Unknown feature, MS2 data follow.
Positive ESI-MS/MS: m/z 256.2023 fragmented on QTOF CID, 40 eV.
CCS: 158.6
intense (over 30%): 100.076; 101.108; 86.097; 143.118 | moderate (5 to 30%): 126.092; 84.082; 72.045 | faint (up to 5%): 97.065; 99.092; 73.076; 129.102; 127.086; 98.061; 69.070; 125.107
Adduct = [M+H]+
Formula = C13H25N3O2
Smiles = CC(=O)N1CCCN(C(=O)C(N)CC(C)C)CC1
